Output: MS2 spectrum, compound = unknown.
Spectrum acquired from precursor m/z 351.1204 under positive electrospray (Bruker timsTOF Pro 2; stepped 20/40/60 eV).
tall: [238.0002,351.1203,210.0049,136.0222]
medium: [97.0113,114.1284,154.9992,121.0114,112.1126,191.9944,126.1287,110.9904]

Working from [M+H]+: M = 351.1204 - 1.0073 = 350.1131 Da.
Filtering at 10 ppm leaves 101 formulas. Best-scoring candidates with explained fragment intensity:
C9H15F5N6O3 +1.6 ppm, 66%
C13H19FN2O8 +1.7 ppm, 70%
C15H16F2N6S +1.7 ppm, 67%
C17H22N2O2S2 +2.4 ppm, 96%
Formula C17H22N2O2S2 matches the most product ion signal (+2.4 ppm, 8 rings plus double bonds).
Top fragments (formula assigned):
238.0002 C10H8NO2S2+, loss of C7H15N
210.0049 C9H8NOS2+, loss of C8H15NO
136.0222 C7H6NS+, loss of C10H17NO2S
114.1284 C7H16N+, loss of C10H7NO2S2
112.1126 C7H14N+, loss of C10H9NO2S2
Matched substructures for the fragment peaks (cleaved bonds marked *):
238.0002 *C(=O)CSCc1cc(-c2cccs2)on1
210.0049 *CSCc1cc(-c2cccs2)on1
114.1284 *N1CCCC(C)CC1
112.1126 *N1CCCC(C)CC1
Solution: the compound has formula C17H22N2O2S2 and SMILES CC1CCCN(C(=O)CSCc2cc(-c3cccs3)on2)CC1.
